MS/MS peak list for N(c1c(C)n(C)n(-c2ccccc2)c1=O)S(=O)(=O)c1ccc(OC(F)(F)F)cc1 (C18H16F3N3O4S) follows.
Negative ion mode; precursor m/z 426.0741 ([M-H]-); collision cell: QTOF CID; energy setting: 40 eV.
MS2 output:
84.990[20] CF3O-; 161.022[46] C7H4F3O-; 177.017[3]; 224.984[100] C7H4F3O3S-
Ion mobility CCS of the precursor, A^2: 194.5
